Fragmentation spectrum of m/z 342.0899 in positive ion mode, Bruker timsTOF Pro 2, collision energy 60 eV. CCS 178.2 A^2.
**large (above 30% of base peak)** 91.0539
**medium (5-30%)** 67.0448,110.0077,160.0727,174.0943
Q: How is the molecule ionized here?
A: [M+H-CH3OH]+
Q: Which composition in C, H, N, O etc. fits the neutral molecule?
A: C18H19N3O4S
Q: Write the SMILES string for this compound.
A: COCCN(Cc1ccccc1)C(=O)Cn1nc(-c2cccs2)oc1=O
